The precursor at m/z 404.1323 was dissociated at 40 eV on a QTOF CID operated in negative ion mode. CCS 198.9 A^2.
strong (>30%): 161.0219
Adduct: [M+HCOO]-
Formula: C17H20F3NO4
Rdbe: 7
Smiles: C1(O)CC(NC(=O)COc2ccccc2C(F)(F)F)C12CCOCC2
